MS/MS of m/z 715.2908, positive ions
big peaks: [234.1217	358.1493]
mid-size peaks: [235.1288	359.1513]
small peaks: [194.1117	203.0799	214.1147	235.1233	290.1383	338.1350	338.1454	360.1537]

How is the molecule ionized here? [2M+H]+. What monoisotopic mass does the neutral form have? 357.1413. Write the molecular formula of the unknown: C15H18F3N5O2. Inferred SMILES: Cc1conc1NC(=O)N(C)CC1CCc2nc(C(F)(F)F)cn2C1. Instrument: Bruker timsTOF Pro 2. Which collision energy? stepped 20/40/60 eV. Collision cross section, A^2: 237.8.
